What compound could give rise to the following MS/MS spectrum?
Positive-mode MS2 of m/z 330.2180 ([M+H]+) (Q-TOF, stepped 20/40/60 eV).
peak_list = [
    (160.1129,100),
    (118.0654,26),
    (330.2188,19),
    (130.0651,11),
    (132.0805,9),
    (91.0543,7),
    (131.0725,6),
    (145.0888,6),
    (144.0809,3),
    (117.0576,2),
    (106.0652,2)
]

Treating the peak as [M+H]+ leaves a neutral of 330.2180 - 1.0073 = 329.2107 Da.
Formula: C19H27N3O2, +1.2 ppm, RDBE 8 (one of 20 candidates at 10 ppm).
Here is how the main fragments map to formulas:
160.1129 C11H14N+, loss of C8H14N2O2
132.0805 C9H10N+, loss of C10H18N2O2
130.0651 C9H8N+, loss of C10H20N2O2
118.0654 C8H8N+, loss of C11H20N2O2
91.0543 C7H7+, loss of C12H21N3O2; benzyl/tropylium
Fragment-to-structure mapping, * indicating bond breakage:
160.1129 *CN1c2ccccc2CCC1C
132.0805 *C1CCc2ccccc2N1*
130.0651 *C1CCc2ccccc2N1*
91.0543 *Cc1ccccc1*
Matched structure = 3-(2-methyl-1,2,3,4-tetrahydroquinolin-1-yl)-N-(1-methyl-6-oxopiperidin-3-yl)propanamide, C19H27N3O2, CC1CCc2ccccc2N1CCC(=O)NC1CCC(=O)N(C)C1
